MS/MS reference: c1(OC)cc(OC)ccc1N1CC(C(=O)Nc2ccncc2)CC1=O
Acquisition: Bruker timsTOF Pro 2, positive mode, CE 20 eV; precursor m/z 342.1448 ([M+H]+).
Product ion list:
medium (5–30 %): 149.072 [C8H9N2O+] 166.087 [C9H12NO2+]. tall (> 30 %): 177.066 [C9H9N2O2+] 342.145 [C18H20N3O4+].
